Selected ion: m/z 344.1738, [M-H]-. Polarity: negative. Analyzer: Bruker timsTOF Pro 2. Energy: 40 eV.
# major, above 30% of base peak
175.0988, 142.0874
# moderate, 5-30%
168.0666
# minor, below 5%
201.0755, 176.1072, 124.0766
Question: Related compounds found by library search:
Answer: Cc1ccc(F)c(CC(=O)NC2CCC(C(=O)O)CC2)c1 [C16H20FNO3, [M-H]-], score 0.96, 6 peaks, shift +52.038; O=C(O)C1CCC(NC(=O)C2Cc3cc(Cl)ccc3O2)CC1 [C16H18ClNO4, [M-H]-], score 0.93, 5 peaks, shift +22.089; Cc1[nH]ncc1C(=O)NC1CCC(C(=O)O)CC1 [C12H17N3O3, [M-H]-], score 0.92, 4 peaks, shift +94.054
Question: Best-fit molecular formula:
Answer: C17H23N5O3
Question: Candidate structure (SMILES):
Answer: CC(C)c1nnc2ccc(NC(=O)NC3CCC(C(=O)O)CC3)cn12
